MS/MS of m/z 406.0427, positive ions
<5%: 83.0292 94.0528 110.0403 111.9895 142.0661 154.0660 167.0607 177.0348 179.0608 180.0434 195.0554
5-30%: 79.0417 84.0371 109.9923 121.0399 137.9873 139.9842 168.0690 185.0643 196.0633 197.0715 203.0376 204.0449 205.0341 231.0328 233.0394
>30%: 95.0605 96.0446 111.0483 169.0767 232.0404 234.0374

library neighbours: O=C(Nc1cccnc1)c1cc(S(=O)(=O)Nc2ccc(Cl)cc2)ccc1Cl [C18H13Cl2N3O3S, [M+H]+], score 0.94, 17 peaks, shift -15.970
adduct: [M+H]+
neutral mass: 405.0350
candidate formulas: C13H16ClF3NO6P (-0.4 ppm), C18H13ClFN3O3S (+1.0 ppm), C13H13F2N5O4S2 (-5.6 ppm), C15H14Cl2F5NO2 (+8.0 ppm); 236 CHNOPSFCl formulas within 10 ppm
formula: C18H13ClFN3O3S
fragments: 203.0376 C11H8ClN2+; 121.0399 C6H5N2O+; 95.0605 C5H7N2+; 94.0528 C5H6N2+; 79.0417 C5H5N+
name: 2-chloro-5-[(4-fluorophenyl)sulfamoyl]-N-(pyridin-3-yl)benzamide
smiles: O=C(Nc1cccnc1)c1cc(S(=O)(=O)Nc2ccc(F)cc2)ccc1Cl
instrument: Bruker timsTOF Pro 2
collision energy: 60 eV
ccs: 194.6
